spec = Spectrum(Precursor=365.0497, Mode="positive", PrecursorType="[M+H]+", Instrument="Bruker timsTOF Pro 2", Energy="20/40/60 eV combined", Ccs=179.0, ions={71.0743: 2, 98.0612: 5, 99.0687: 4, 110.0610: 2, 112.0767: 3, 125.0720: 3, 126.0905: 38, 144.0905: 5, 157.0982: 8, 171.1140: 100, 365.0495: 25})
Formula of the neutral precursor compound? C14H18Cl2N2O3S
Interpreted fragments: 171.1140 C8H15N2O2+, 157.0982 C7H13N2O2+, 126.0905 C7H12NO+
How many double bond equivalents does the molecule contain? 6
Annotated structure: NC(=O)C1(O)CCN(CCS(=O)c2cc(Cl)ccc2Cl)CC1
